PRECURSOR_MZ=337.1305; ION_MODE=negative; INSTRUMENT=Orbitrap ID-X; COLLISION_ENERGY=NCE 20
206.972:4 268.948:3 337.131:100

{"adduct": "[M-H]-", "formula": "C18H18N4O3"}
